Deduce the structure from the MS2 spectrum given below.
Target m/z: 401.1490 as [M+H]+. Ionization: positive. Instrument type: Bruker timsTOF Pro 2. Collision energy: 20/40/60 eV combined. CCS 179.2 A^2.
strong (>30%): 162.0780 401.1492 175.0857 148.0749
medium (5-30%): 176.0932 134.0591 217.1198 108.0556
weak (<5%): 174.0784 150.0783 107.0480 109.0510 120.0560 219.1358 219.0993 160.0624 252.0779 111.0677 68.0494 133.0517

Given [M+H]+, one obtains M = 401.1490 - 1.0073 = 400.1417 Da.
Mass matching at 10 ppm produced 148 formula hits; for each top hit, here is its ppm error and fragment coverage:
C14H18F2N8O4 -0.5 ppm, 100%
C19H21ClN6O2 +0.7 ppm, 100%
C18H21N6O3P +1.1 ppm, 100%
C24H20N2O4 -1.5 ppm, 100%
Equal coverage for C19H21ClN6O2 and C24H20N2O4 in the MS/MS; the formula we report is C19H21ClN6O2 (+0.7 ppm, RDBE 12).
Identify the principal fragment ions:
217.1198 C10H13N6+, loss of C9H9ClO2
176.0932 C8H10N5+, loss of C11H12ClNO2
162.0780 C7H8N5+, loss of C12H14ClNO2
148.0749 C9H10NO+, loss of C10H12ClN5O
134.0591 C8H8NO+, loss of C11H14ClN5O
Fragment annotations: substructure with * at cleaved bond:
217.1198 *N1CCN(c2cc(C)nc3ncnn23)CC1
ID: O(CC(=O)N1CCN(c2cc(C)nc3ncnn23)CC1)c1ccc(Cl)cc1C  FORMULA: C19H21ClN6O2
Heads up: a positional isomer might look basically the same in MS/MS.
